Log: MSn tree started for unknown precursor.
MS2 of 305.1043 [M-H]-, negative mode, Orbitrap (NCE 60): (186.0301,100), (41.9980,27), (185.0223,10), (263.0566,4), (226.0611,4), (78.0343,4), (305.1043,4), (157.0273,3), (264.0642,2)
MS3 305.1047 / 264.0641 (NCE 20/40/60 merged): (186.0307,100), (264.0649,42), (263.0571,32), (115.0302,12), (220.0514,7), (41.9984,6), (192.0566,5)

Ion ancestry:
C17H13N4O2-, minus C3H5 gives C14H8N4O2-
{"formula": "C17H14N4O2", "smiles": "O=C(Nc1ccc2ncn(C3CC3)c(=O)c2c1)c1cccnc1"}
